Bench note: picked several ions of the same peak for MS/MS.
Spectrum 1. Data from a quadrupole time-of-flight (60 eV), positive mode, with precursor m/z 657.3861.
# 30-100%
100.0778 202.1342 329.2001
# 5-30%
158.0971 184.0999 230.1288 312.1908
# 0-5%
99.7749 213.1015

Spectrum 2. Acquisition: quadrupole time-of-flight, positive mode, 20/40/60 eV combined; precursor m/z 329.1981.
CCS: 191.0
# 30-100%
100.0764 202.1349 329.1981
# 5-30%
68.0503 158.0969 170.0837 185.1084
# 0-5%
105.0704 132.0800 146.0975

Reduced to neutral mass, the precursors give 328.1894 from 657.3861 as [2M+H]+, 328.1908 from 329.1981 as [M+H]+.
formula: C18H24N4O2
fragments: from the [2M+H]+ precursor, 230.1288 C13H16N3O+; 213.1015 C13H13N2O+; 202.1342 C12H16N3+; 184.0999 C12H12N2+
smiles: COC1CNC(C(=O)Nc2cnn(-c3cc(C)ccc3C)c2C)C1
name: (2R,4R)-N-[1-(2,5-dimethylphenyl)-5-methyl-1H-pyrazol-4-yl]-4-methoxypyrrolidine-2-carboxamide
